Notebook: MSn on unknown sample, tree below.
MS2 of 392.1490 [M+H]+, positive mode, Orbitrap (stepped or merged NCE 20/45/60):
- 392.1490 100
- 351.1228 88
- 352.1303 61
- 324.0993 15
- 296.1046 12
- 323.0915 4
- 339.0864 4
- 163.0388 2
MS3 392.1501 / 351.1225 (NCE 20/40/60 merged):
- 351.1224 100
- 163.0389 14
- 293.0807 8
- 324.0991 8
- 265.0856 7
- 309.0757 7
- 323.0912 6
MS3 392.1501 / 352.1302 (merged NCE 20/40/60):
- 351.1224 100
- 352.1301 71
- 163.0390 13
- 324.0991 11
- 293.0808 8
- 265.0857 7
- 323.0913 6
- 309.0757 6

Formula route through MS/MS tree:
C23H22NO5+, minus C2H3N gives C21H19O5+
C23H22NO5+, minus C2H2N gives C21H20O5+
FORMULA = C23H21NO5
SMILES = CCc1cc2c(=O)c(-c3ccc4c(c3)OCCCO4)c(C)oc2cc1OCC#N
